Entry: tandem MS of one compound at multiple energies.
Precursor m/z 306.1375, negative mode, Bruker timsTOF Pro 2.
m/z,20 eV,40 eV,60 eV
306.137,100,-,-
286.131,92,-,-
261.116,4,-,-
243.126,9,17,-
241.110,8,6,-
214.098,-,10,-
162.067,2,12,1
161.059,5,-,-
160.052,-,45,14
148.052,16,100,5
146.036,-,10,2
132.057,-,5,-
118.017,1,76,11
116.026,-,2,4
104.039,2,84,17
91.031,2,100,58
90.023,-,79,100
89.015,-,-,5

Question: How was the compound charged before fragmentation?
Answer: [M-H]-
Question: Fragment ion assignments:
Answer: 286.131 C14H16N5O2-, 243.126 C13H15N4O-, 162.067 C8H8N3O-, 148.052 C7H6N3O-
Question: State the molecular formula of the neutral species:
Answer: C14H18FN5O2
Question: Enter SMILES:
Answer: c1(C(=O)N(C)CC2CC(F)CN2CC(N)=O)cc(C#N)c[nH]1
